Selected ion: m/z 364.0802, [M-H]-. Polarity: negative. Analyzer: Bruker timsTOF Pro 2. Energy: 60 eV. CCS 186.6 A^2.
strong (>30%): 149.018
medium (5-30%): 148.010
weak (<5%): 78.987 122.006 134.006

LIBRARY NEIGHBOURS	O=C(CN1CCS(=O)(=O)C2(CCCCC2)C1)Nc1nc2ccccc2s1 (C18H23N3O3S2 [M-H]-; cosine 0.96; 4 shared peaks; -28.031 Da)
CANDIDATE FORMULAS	C16H19N3O3S2 (+1.9 ppm), C12H15F3N5O3P (+2.8 ppm), C14H16N5O5P (-3.9 ppm), C9H22ClFN5O3PS (+5.8 ppm); 123 CHNOPSFCl formulas within 10 ppm
FORMULA	C16H19N3O3S2
FRAGMENTS	149.018 C7H5N2S-; 148.010 C7H4N2S-; 134.006 C7H4NS-; 78.987 CH3O2S-
GROUPS	amide; sulfone; tertiary amine; benzene ring; thiazole
SMILES	O=C(CN1CCS(=O)(=O)CC1C1CC1)Nc1nc2ccccc2s1
